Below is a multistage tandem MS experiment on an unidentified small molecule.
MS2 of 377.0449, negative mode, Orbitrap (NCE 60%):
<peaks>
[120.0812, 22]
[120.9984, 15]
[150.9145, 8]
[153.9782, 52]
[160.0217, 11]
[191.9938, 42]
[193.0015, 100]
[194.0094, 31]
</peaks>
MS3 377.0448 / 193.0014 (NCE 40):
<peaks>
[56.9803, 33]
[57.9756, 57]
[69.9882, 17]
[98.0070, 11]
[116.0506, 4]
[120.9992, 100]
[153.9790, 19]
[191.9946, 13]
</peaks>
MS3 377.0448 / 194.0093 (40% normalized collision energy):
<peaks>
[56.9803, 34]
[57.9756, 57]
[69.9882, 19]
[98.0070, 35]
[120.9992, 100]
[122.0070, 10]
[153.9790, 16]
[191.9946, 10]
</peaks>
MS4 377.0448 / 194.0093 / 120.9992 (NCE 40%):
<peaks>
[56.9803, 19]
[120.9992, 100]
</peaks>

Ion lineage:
C17H17N2O2S3-, minus C8H10NO2S gives C9H7NS2-
C17H17N2O2S3-, minus C8H9NO2S gives C9H8NS2-, minus C3H5S gives C6H3NS-
Adduct: [M-H]-
Formula: C17H18N2O2S3
Name: N-(2-ethylphenyl)-2-methyl-5-(4-methyl-1,3-thiazol-2-yl)thiophene-3-sulfonamide
Smiles: Cc1sc(-c2nc(C)cs2)cc1S(=O)(=O)Nc1ccccc1CC
